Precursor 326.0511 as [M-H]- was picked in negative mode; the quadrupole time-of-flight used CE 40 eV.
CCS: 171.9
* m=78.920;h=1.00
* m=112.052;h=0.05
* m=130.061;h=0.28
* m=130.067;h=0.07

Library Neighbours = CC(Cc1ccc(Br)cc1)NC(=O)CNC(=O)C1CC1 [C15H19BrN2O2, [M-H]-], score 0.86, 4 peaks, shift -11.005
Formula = C13H18BrN3O2
Diagnostic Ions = 78.920 = bromide
Smiles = CC(Cc1ccc(Br)cc1)NC(=O)CNC(=O)CN
